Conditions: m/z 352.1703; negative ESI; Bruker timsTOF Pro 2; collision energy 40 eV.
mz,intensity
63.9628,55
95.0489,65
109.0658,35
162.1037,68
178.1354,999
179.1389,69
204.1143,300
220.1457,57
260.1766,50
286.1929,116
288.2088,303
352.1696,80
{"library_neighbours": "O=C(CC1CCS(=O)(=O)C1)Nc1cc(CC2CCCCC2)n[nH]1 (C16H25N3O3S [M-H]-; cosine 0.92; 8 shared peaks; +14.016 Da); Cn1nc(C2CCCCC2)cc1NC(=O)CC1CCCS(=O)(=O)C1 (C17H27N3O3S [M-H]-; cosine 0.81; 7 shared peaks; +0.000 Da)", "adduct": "[M-H]-", "neutral_mass": "353.1773", "formula": "C17H27N3O3S", "fragments": "288.2088 C17H26N3O-; 286.1929 C17H24N3O-; 204.1143 C11H14N3O-; 178.1354 C10H16N3-; 162.1037 C9H12N3-", "neutral_losses": "O2S (sulfur dioxide) to 288.2088", "rdbe": "6", "groups": "amide, sulfone, pyrazole", "name": "2-(1,1-dioxo-1lambda6-thian-3-yl)-N-[3-(2,2,3,3-tetramethylcyclopropyl)-1H-pyrazol-5-yl]acetamide", "smiles": "CC1(C)C(c2cc(NC(=O)CC3CCCS(=O)(=O)C3)[nH]n2)C1(C)C"}
